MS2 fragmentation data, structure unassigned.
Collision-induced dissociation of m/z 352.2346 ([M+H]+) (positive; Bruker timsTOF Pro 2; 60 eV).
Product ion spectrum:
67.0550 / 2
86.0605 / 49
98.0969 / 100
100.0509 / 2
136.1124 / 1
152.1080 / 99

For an [M+H]+ ion, the uncharged species has mass 352.2346 - 1.0073 = 351.2273 Da.
Formula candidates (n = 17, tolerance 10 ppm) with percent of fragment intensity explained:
C17H29N5O3 +0.8 ppm, 100%
C14H30FN5O4 -2.4 ppm, 100%
C13H33N7S2 +9.8 ppm, 100%
Spectrum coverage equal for C17H29N5O3 and C13H33N7S2. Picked C17H29N5O3, +0.8 ppm, RDBE 6.
Main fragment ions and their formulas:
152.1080 C9H14NO+, loss of C8H16N4O2
98.0969 C6H12N+, loss of C11H18N4O3
86.0605 C4H8NO+, loss of C13H22N4O2
It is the C17H29N5O3 compound drawn as COC1CCN(C2CCCC2N(C)C(=O)CCn2ncn(C)c2=O)C1.
